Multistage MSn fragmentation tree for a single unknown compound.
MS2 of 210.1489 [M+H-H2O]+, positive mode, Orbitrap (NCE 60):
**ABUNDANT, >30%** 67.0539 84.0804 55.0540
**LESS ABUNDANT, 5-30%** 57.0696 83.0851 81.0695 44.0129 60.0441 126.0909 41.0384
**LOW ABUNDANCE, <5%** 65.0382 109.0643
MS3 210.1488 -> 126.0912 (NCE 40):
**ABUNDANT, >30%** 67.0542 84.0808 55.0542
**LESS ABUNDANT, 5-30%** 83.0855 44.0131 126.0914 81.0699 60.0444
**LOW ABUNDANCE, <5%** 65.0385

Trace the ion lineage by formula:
C12H20NO2+ -(C5H8O)-> C7H12NO+
Which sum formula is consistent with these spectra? C12H21NO3
Identity: 1-[(tert-butylcarbamoyl)methyl]cyclopentane-1-carboxylic acid
Structural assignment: C1CCC(CC(=O)NC(C)(C)C)(C(=O)O)C1
